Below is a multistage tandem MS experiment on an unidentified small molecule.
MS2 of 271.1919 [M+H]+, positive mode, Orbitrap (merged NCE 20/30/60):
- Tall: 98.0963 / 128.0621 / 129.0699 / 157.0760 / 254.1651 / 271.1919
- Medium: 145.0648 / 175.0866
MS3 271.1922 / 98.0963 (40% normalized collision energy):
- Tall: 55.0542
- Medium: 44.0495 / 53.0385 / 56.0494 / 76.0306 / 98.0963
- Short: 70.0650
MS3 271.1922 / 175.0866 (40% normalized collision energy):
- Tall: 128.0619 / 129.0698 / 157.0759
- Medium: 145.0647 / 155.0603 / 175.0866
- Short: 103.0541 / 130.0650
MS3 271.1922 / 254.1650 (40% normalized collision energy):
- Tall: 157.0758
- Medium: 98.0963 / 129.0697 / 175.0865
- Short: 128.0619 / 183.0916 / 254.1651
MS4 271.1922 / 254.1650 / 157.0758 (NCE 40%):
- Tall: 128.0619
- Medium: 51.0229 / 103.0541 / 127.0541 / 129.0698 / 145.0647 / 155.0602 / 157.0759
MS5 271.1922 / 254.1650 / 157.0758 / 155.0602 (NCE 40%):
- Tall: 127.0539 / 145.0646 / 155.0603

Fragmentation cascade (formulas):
C16H23N4+, minus C10H11N3 gives C6H12N+
C16H23N4+, minus H3N gives C16H20N3+, minus C6H11N gives C10H9N2+, minus H2 gives C10H7N2+
Formula	C16H22N4
Smiles	c1(CN2CCC(N)CC2C)cc(-c2ccccc2)n[nH]1
